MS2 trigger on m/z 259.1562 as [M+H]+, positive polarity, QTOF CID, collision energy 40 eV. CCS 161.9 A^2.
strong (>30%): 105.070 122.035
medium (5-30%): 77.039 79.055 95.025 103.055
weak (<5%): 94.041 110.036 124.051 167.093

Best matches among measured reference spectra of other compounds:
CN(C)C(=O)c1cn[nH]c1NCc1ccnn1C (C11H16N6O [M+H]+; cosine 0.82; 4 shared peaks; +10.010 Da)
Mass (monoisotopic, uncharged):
258.1481
Neutral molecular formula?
C14H18N4O
Can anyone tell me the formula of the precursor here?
C14H19N4O+
Fingerprint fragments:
77.039 = phenyl
Please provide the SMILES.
Cc1ccccc1CNc1[nH]ncc1C(=O)N(C)C
